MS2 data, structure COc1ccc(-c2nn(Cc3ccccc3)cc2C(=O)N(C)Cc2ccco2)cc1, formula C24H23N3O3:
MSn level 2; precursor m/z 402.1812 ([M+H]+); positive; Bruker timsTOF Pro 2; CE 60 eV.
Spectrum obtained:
mzs: [65.0389, 81.0336, 91.0545, 128.0622, 146.0607, 174.0559, 201.0660]
intensities: [0.03, 0.34, 1.00, 0.02, 0.02, 0.03, 0.05]
CCS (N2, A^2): 199.9
